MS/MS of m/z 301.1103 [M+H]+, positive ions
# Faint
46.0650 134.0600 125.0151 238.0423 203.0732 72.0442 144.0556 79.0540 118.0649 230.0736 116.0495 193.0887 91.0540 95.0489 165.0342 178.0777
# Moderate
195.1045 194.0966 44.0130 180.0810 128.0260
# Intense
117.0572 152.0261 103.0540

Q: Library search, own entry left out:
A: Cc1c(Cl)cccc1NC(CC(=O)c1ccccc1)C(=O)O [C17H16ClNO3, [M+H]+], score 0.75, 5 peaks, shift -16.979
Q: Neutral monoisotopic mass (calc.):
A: 300.1029
Q: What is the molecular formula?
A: C17H17ClN2O
Q: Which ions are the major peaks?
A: 195.1045 C14H13N+, 194.0966 C14H12N+, 152.0261 C8H7ClN+, 117.0572 C8H7N+, 103.0540 C8H7+
Q: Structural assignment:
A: CCN=C1Nc2ccc(Cl)cc2C(C)(c2ccccc2)O1
Q: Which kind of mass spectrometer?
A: Orbitrap ID-X
Q: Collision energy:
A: 60% (normalized)
